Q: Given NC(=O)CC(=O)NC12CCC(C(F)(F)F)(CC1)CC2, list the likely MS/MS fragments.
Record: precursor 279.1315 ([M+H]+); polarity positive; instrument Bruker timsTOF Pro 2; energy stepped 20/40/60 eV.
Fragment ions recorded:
m/z          rel_int
-------------------------
177.089      100
135.042      83
279.132      51
115.036      50
262.105      14
95.030       14
109.045      8
157.083      7
261.122      7
137.077      6
149.058      6
129.051      4
117.070      3
93.070       3
220.095      3
194.115      2
91.055       2
